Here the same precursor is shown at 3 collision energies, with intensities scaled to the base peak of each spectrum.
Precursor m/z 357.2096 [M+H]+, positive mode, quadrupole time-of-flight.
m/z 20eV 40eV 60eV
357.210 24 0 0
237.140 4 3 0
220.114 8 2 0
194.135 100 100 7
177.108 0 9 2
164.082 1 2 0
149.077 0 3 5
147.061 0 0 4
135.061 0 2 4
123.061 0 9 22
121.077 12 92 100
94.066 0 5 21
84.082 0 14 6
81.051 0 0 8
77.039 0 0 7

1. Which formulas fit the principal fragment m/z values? 194.135 C12H17FN+, 123.061 C8H8F+, 84.082 C5H10N+
2. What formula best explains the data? C20H25FN4O
3. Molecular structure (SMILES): Cc1cc(F)ccc1C1CCN(C(=O)NC2CCc3cn[nH]c3C2)CC1
